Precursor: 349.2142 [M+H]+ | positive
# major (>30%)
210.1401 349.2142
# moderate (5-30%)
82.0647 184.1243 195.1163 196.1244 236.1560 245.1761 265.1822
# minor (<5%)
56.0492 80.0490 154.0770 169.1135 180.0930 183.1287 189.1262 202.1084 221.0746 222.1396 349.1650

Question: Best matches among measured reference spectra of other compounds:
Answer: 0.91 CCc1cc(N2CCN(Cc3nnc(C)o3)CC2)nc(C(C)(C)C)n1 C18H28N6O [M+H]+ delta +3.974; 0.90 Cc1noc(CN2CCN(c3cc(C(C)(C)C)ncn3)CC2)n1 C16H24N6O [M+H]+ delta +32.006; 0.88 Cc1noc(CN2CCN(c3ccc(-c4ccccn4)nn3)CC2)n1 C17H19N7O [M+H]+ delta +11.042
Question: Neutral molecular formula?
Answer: C17H25FN6O
Question: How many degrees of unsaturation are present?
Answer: 8
Question: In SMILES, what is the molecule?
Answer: Cc1nc(CN2CCN(c3nc(C(C)(C)C)nc(C)c3F)CC2)no1
Question: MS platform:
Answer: Orbitrap ID-X
Question: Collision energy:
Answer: stepped or merged NCE 20/45/60
